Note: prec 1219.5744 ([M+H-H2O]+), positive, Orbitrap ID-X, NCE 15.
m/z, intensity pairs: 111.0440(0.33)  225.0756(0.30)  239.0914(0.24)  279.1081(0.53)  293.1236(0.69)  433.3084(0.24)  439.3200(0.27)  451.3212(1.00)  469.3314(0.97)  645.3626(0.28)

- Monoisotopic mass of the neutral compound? 1236.5775
- Give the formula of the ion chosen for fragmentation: C58H91O27+
- Top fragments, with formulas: 645.3626 C36H53O10+; 293.1236 C12H21O8+; 279.1081 C11H19O8+; 111.0440 C6H7O2+
- Calculated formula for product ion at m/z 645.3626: C36H53O10+
- The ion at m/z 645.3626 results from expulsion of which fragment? C22H38O17
- Write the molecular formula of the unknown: C58H92O28
- Ring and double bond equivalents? 13
- Which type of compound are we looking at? Prenol lipids / Terpene glycosides
- To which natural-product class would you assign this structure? Terpenoids; Triterpenoids
- What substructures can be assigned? carboxylic acid; ester; alcohol; glycoside
- Can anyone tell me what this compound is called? Butyroside C
- What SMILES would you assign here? CC1OC(OC2C(O)COC(OC3C(C)OC(OC4C(OC(=O)C56CCC(C)(C)CC5C5=CCC7C8(C)CC(O)C(OC9OC(C(=O)O)C(O)C(O)C9O)C(C)(CO)C8C(O)CC7(C)C5(C)CC6)OCC(O)C4O)C(O)C3O)C2O)C(O)C(O)C1O
- Usual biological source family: Sapotaceae
